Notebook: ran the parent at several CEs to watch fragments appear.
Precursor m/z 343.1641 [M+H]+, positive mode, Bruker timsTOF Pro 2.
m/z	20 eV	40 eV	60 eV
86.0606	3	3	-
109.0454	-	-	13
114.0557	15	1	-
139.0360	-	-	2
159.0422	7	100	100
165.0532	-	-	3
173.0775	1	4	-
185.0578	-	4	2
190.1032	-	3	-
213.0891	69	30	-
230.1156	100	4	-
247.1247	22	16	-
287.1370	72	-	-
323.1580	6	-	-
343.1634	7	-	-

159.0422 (C8H6F3+) becomes the base peak at high energy, while 230.1156 (C12H15F3N+) holds that role at low energy.
{"fragments": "287.1370 C14H18F3N2O+, 230.1156 C12H15F3N+, 213.0891 C12H12F3+, 159.0422 C8H6F3+, 114.0557 C5H8NO2+", "formula": "C17H21F3N2O2", "smiles": "CCC(=O)NCC(=O)NCC1(c2cccc(C(F)(F)F)c2)CCC1"}
